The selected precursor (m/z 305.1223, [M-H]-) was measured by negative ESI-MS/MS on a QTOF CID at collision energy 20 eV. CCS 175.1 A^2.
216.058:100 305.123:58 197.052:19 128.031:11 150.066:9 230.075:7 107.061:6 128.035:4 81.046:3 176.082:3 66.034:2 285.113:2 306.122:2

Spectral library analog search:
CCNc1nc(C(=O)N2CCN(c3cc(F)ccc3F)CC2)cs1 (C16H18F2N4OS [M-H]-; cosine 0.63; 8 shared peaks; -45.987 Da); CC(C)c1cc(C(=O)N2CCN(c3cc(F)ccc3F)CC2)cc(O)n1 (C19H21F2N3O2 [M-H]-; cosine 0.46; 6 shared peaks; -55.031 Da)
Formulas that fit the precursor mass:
C15H16F2N4O (+1.2 ppm), C7H20F2N6O3S (+3.3 ppm), C14H21ClF2N2O (-4.8 ppm), C10H19FN6O2S (+7.0 ppm); 36 CHNOPSFCl formulas within 10 ppm
Which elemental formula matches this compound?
C15H16F2N4O
Which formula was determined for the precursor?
C15H15F2N4O-
In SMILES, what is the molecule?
C1CN(C(=O)c2cc(C)n[nH]2)CCN1c1cc(F)ccc1F
